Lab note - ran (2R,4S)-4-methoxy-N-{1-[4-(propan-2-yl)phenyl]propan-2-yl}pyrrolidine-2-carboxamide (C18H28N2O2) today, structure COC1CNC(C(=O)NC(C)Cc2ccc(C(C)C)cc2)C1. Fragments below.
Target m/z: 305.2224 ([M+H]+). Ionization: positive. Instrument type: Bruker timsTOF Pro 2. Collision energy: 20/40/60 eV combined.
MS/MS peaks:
[
    68.050;105 "C4H6N+"
    91.055;114 "C7H7+"
    100.076;575 "C5H10NO+"
    105.071;60 "C8H9+"
    119.086;30 "C9H11+"
    133.102;166 "C10H13+"
    161.133;333 "C12H17+"
    178.160;209 "C12H20N+"
    273.196;42 "C17H25N2O+"
    305.222;999 "C18H29N2O2+"
]
